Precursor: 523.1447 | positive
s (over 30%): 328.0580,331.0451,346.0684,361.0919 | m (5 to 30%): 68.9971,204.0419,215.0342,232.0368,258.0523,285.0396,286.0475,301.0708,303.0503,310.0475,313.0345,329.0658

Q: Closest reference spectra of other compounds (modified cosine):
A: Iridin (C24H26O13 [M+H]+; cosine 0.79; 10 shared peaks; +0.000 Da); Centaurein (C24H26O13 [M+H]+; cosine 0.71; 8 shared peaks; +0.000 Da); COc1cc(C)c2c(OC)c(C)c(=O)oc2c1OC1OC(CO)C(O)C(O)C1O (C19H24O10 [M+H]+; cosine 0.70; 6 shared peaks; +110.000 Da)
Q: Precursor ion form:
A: [M+H]+
Q: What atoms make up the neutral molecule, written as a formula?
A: C24H26O13
Q: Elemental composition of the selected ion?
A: C24H27O13+
Q: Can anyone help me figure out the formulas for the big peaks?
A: 361.0919 C18H17O8+, 331.0451 C16H11O8+, 328.0580 C17H12O7+
Q: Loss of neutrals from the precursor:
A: C6H10O5 (an anhydrohexose) to 361.0919
Q: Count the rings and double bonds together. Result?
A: 12
Q: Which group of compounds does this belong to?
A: Isoflavonoids / Isoflavonoid O-glycosides
Q: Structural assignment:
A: COc1cc(OC)c(-c2coc3cc(OC4OC(CO)C(O)C(O)C4O)c(OC)c(O)c3c2=O)cc1O
Q: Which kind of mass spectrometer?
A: Orbitrap ID-X, MSn scans merged into one pseudo-MS2
Q: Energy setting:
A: stepped or merged NCE 20/40/45/60
